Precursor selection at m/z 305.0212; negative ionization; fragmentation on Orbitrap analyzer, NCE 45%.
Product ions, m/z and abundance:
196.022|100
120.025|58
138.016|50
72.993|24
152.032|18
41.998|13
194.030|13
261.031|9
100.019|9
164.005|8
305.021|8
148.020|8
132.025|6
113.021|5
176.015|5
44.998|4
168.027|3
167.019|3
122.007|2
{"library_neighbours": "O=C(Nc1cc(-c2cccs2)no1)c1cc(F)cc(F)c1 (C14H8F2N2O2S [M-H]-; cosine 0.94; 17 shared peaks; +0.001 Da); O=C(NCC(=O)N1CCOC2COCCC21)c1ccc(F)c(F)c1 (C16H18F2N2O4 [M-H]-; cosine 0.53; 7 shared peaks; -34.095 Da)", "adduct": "[M-H]-", "neutral_mass": "306.0275", "candidate_formulas": "C9H20ClO3PS2 (+1.6 ppm), C6H10ClF3N6OS (+2.4 ppm), C14H8F2N2O2S (+3.3 ppm); 41 CHNOPSFCl formulas within 5 ppm", "formula": "C14H8F2N2O2S", "groups": "amide, benzene ring, thiophene, aryl fluoride", "smiles": "O=C(Nc1cc(-c2ccsc2)no1)c1ccc(F)c(F)c1"}
